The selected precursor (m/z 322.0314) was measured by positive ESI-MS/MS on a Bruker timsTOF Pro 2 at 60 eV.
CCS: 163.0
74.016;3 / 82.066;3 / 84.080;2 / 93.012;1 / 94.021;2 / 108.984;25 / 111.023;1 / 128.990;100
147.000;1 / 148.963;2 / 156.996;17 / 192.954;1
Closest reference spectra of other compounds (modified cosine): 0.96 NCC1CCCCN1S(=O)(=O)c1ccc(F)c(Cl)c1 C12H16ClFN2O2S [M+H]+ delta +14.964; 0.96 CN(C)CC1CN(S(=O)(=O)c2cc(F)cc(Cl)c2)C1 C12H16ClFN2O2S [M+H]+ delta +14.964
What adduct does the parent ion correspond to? [M+H]+
So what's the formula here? C12H13ClFNO4S
Fragmentation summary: 128.990 C6H3ClF+, 108.984 C6H2Cl+, 82.066 C5H8N+, 74.016 C6H2+
Which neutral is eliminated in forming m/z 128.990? C6H11NO4S
Anyone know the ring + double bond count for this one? 6
Which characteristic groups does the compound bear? carboxylic acid, sulfonamide, benzene ring, piperidine, aryl fluoride, aryl chloride
Top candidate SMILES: O=C(O)C1CCCN(S(=O)(=O)c2cc(F)cc(Cl)c2)C1
Name: (3S)-1-(3-chloro-5-fluorobenzenesulfonyl)piperidine-3-carboxylic acid
